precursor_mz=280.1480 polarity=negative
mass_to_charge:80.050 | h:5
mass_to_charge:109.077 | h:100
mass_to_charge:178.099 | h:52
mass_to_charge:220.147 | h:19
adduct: [M-H]-
formula: C14H23N3OS
fragments: 178.099 C9H12N3O-; 109.077 C6H9N2-; 80.050 C5H6N-
smiles: CC(C)c1cc(C(=O)N2CCSC(C(C)C)C2)n[nH]1
instrument: Bruker timsTOF Pro 2
collision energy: 40 eV
ccs: 171.5
